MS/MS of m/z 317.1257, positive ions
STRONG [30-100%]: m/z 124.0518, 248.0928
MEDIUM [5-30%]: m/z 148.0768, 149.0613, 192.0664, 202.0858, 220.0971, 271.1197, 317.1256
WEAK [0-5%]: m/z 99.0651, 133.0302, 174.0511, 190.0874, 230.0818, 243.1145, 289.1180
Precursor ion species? [M+H]+. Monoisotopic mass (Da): 316.1172. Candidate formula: C15H16N4O4. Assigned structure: O=C(O)C1c2ccccc2OCCN1C(=O)CCn1ccnn1. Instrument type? Bruker timsTOF Pro 2. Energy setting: 20 eV. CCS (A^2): 171.0.
